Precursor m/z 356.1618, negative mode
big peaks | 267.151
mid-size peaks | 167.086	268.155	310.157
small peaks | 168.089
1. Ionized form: [M+HCOO]-
2. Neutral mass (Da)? 311.1634
3. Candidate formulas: C18H21N3O2 (+0.7 ppm), C13H22ClN7 (+3.5 ppm), C11H26FN5S2 (+7.2 ppm); 26 CHNOPSFCl formulas within 10 ppm
4. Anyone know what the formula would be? C18H21N3O2
5. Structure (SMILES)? Cc1cccc(-c2cccc(CNC(=O)C(C)NC(N)=O)c2)c1
6. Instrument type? Bruker timsTOF Pro 2
7. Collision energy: 20/40/60 eV combined
8. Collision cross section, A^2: 188.6
